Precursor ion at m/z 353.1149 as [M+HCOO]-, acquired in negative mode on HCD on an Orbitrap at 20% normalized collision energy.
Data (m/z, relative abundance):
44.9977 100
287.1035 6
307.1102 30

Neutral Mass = 308.1172
Candidate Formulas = C11H21F4O3P (+0.8 ppm), C15H17FN2O4 (-1.7 ppm), C18H16N2O3 (+2.0 ppm); 24 CHNOPSFCl formulas within 5 ppm
Formula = C15H17FN2O4
Precursor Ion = C16H18FN2O6-
Groups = amide, imide, methoxy, benzene ring, aryl fluoride
Smiles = COC(CNC(=O)CN1C(=O)CCC1=O)c1cccc(F)c1
